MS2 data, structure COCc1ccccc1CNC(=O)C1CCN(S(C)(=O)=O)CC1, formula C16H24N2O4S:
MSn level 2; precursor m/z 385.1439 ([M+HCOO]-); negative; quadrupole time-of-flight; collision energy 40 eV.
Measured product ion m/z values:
strong (>30%): 93.997
medium (5-30%): 339.139 261.160 162.058 127.088 94.002 78.973
weak (<5%): 339.131
CCS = 191.5
